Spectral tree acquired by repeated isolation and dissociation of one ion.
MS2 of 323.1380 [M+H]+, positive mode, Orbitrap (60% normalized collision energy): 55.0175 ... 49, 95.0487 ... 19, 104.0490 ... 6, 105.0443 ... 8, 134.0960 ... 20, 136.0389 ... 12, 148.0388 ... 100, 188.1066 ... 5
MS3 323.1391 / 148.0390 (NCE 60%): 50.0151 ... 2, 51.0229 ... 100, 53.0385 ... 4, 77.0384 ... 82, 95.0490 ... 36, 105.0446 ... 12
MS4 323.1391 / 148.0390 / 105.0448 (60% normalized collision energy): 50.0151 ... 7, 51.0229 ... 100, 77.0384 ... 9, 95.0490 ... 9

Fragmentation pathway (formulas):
C19H19N2O3+, minus C11H13NO gives C8H6NO2+
formula	C19H18N2O3
smiles	O=C(CCn1c(=O)oc2ccccc21)N1CCc2ccccc2C1
